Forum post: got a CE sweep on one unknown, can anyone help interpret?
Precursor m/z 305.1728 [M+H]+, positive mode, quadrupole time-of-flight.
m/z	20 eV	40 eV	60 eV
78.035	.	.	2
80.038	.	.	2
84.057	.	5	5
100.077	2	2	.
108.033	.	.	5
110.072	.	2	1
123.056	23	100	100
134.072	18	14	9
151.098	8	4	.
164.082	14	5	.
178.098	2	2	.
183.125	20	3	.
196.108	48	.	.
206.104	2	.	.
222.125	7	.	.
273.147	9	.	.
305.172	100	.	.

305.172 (C14H21N6O2+) rules the low-energy spectrum, and 123.056 (C6H7N2O+) rules the high-energy one.
Fragments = 196.108 C9H14N3O2+; 183.125 C8H15N4O+; 164.082 C8H10N3O+; 134.072 C7H8N3+; 123.056 C6H7N2O+
Formula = C14H20N6O2
Smiles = CCc1cc(C(=O)N2CC(OC)CC2c2nc(C)n[nH]2)[nH]n1
Name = 5-[(2S,4R)-1-(3-ethyl-1H-pyrazole-5-carbonyl)-4-methoxypyrrolidin-2-yl]-3-methyl-1H-1,2,4-triazole
